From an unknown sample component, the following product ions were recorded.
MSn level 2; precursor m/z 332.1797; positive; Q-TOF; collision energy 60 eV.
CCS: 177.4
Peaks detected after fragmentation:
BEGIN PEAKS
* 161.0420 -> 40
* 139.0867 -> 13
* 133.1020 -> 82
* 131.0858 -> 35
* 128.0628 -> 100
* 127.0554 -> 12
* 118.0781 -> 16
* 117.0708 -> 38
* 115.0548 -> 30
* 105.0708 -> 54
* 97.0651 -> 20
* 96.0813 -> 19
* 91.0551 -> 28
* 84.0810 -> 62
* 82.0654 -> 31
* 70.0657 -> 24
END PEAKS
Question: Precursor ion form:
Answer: [M+H]+
Question: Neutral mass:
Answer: 331.1718
Question: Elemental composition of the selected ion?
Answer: C18H26N3OS+
Question: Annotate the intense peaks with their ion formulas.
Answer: 161.0420 C10H9S+; 84.0810 C5H10N+; 82.0654 C5H8N+
Question: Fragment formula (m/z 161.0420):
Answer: C10H9S+
Question: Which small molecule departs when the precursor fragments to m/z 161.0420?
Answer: C8H17N3O
Question: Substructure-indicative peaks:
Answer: 84.0810 = tetrahydropyridinium (piperidine type)
Question: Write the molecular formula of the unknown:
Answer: C18H25N3OS
Question: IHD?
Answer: 8
Question: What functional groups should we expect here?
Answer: secondary amine, urea, benzene ring, piperidine, thiophene
Question: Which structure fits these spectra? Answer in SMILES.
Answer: CCNC(=O)N1CCC(NCCc2csc3ccccc23)CC1
